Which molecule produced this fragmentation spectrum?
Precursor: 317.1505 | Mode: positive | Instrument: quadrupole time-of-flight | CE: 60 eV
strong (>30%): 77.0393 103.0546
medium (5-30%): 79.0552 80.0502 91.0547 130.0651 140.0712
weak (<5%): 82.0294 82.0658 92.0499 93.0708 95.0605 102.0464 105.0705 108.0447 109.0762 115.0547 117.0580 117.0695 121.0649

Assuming [M+H]+, what neutral mass results? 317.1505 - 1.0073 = 316.1432 Da.
Mass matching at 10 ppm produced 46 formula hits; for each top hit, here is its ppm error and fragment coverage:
C14H21FN2O5 -0.7 ppm, 95%
C10H20N8O2S +0.7 ppm, 100%
C17H20N2O4 +2.9 ppm, 100%
C11H21N6O3P +6.2 ppm, 100%
C10H17FN8O3 +7.8 ppm, 100%
Tied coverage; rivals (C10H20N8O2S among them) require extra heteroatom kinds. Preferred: C17H20N2O4, +2.9 ppm, RDBE 9.
Candidate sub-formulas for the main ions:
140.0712 C7H10NO2+, loss of C10H11NO2
103.0546 C8H7+, loss of C9H14N2O4
91.0547 C7H7+, loss of C10H14N2O4; benzyl/tropylium
80.0502 C5H6N+, loss of C12H15NO4
77.0393 C6H5+, loss of C11H16N2O4; phenyl
Annotated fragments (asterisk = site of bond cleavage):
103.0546 *C(*)Cc1ccccc1
91.0547 *Cc1ccccc1
77.0393 *c1ccccc1
The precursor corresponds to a C17H20N2O4 species with structure COCc1cc(C2CN(C(=O)C(O)Cc3ccccc3)C2)no1.
